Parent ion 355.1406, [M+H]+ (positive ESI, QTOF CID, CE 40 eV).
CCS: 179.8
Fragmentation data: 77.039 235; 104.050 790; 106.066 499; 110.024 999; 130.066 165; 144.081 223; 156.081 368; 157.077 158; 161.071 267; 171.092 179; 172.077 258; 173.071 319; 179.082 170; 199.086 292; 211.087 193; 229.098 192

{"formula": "C18H18N4O4", "name": "4-methyl-N-[(3S,4S)-4-[(1-phenyl-1H-pyrazol-4-yl)oxy]oxolan-3-yl]-1,2-oxazole-3-carboxamide", "smiles": "Cc1conc1C(=O)NC1COCC1Oc1cnn(-c2ccccc2)c1"}
